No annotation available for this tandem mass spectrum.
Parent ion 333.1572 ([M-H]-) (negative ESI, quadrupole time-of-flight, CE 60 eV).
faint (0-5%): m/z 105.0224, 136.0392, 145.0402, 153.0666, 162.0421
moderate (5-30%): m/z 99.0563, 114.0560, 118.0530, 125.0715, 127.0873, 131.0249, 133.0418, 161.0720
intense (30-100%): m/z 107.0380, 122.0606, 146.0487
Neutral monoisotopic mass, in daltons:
334.1641
Parent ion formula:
C16H21N4O4-
Label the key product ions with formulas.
161.0720 C9H9N2O-; 146.0487 C8H6N2O-; 127.0873 C6H11N2O-; 122.0606 C7H8NO-; 99.0563 C4H7N2O-
m/z 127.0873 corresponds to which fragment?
C6H11N2O-
Proposed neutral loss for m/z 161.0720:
C7H12N2O3
Neutral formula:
C16H22N4O4
Degree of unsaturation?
8
Identify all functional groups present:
amide, methoxy, pyridine, pyrrolidine
Best-matching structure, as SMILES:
CNC(=O)C1CCCN1C(=O)CNC(=O)c1cc(C)nc(OC)c1
